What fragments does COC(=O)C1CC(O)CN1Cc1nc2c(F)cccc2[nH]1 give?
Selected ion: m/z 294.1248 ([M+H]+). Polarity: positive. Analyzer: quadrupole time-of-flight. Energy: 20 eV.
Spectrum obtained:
Medium (5-30%) | 130.087	146.082	149.051	216.093	234.105
Tall (30-100%) | 158.082	294.126
CCS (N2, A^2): 164.7
